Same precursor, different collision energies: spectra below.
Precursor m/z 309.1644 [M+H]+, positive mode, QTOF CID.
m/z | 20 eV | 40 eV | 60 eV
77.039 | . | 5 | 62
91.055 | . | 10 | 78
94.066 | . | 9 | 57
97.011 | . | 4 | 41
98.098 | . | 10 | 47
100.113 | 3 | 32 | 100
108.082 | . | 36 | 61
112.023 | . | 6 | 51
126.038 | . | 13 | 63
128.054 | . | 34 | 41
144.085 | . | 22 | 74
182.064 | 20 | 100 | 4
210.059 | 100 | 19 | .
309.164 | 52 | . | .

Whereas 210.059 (C10H12NO2S+) is the most intense fragment under gentle conditions, 100.113 (C6H14N+) prevails under harsh ones.
{"fragments": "210.059 C10H12NO2S+; 182.064 C9H12NOS+; 144.085 C7H14NS+; 128.054 C6H10NS+; 126.038 C6H8NS+; 112.023 C5H6NS+; 108.082 C7H10N+; 100.113 C6H14N+", "formula": "C16H24N2O2S", "smiles": "CC1CCN(C(=O)CSCc2noc3c2CCCC3)CC1"}
